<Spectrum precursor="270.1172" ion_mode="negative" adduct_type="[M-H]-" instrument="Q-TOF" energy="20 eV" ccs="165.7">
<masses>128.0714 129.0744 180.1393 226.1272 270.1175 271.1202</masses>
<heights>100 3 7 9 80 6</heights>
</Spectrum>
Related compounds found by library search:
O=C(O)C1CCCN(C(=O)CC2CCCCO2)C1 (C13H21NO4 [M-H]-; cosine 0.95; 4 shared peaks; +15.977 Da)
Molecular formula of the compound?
C13H21NO3S
Proposed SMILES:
C1CCC(C(=O)O)N(C(=O)CC2CCSCC2)C1
